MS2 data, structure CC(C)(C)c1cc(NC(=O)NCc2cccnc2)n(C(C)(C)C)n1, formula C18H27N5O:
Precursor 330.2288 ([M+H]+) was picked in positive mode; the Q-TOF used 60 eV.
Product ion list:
92.0501 100 C6H6N+
135.0560 89 C7H7N2O+
93.0575 48 C6H7N+
84.0561 23
109.0771 17 C6H9N2+
80.0496 17 C5H6N+
140.1182 14 C7H14N3+
166.0985 14 C8H12N3O+
